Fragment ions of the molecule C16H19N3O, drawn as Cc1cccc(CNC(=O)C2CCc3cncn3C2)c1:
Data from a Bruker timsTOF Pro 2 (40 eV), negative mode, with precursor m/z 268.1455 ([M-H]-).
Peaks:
   Ion m/z      Abund
   80.0386       0.47
   93.0461       0.93
  107.0611       0.11
  121.0766       1.00
  135.0578       0.12
CCS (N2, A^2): 171.6
